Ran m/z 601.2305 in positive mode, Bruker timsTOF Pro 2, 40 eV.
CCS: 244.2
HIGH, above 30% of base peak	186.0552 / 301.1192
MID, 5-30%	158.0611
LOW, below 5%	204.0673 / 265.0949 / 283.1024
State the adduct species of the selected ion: [2M+H]+. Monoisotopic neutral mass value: 300.1110. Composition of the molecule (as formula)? C16H16N2O4. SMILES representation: Cc1c(C(=O)NC2CC(C(=O)O)C2)[nH]c(=O)c2ccccc12.
